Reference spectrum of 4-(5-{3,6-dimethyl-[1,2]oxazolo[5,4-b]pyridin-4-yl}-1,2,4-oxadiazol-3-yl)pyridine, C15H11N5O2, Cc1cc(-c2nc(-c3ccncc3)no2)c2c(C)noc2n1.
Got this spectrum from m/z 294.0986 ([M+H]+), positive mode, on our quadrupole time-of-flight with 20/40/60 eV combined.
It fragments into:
MID-SIZE PEAKS (5–30 %): 79.042 [C5H5N+] / 105.045 [C6H5N2+] | BIG PEAKS (> 30 %): 121.040 / 294.099 [C15H12N5O2+]
Collision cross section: 176.6
